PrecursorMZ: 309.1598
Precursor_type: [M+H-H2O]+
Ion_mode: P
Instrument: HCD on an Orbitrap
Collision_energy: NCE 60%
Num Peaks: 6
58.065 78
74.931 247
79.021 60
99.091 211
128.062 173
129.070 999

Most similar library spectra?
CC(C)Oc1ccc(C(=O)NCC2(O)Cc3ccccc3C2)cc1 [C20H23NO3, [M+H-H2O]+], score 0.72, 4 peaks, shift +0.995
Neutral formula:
C19H22N2O3
What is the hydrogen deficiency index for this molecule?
10
Top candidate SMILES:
CCOc1ccc(NC(=O)NCC2(O)Cc3ccccc3C2)cc1
